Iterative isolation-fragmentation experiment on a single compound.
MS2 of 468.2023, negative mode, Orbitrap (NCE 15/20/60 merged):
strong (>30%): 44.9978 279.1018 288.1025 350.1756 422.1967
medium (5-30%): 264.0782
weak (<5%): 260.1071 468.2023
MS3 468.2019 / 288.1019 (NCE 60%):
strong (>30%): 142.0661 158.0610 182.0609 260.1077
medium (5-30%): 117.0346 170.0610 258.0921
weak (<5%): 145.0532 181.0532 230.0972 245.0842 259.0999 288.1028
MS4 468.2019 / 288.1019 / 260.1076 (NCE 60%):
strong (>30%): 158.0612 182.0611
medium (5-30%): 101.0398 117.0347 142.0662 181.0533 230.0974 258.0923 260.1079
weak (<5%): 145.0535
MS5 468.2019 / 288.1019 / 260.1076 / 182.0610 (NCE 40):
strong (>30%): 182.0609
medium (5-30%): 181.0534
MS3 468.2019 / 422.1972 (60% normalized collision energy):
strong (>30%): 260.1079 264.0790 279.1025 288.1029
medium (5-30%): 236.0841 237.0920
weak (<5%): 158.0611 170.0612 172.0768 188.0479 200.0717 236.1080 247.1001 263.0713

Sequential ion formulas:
C26H30NO7-, minus C7H16O5 gives C19H14NO2-, minus CO gives C18H14NO-
C26H30NO7-, minus CH2O2 gives C25H28NO5-
adduct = [M+HCOO]-
formula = C25H29NO5
smiles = COCCCNC(=O)C(C)Oc1cc(C)cc2oc(=O)c(Cc3ccccc3)c(C)c12
name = 2-[(3-benzyl-4,7-dimethyl-2-oxo-2H-chromen-5-yl)oxy]-N-(3-methoxypropyl)propanamide
